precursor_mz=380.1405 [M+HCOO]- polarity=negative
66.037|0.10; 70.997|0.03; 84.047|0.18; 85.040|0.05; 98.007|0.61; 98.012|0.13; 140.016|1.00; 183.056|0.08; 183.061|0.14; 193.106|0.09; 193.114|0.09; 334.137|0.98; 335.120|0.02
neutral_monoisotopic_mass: 335.1416. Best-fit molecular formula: C15H21N5O2S. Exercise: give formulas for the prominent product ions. 334.137 C15H20N5O2S-; 140.016 C6H6NOS-; 98.007 C4H4NS-. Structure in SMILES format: Cc1csc(C2CN(C(=O)NCCc3ccnn3C)CCO2)n1. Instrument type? Bruker timsTOF Pro 2. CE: 20/40/60 eV combined. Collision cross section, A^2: 197.7.
